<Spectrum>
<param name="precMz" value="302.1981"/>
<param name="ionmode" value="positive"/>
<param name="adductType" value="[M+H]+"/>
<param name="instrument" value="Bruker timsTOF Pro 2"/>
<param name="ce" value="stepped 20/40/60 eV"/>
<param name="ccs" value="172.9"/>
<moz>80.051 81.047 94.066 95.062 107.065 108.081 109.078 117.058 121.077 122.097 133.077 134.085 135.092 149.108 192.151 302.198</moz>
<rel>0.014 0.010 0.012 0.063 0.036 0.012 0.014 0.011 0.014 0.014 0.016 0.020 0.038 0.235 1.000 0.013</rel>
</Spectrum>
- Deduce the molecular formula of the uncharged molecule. C16H23N5O
- Assigned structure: CC(c1nc(C2CC2)no1)N1Cc2cn[nH]c2CC(C)(C)C1
